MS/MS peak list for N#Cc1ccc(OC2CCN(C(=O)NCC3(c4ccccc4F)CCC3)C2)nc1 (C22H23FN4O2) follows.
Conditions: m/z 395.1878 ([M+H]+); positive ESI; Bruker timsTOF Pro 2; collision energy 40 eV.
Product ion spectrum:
```text
m/z 68.050 I 4 <C4H6N+>
m/z 70.065 I 100 <C4H8N+>
m/z 96.045 I 13 <C5H6NO+>
m/z 109.045 I 49 <C7H6F+>
m/z 113.071 I 9 <C5H9N2O+>
m/z 121.040 I 15 <C6H5N2O+>
m/z 161.071 I 18 <C9H9N2O+>
m/z 163.092 I 5 <C11H12F+>
m/z 173.071 I 17 <C10H9N2O+>
m/z 190.098 I 7 <C10H12N3O+>
m/z 216.077 I 30 <C11H10N3O2+>
m/z 275.156 I 4 <C16H20FN2O+>
```
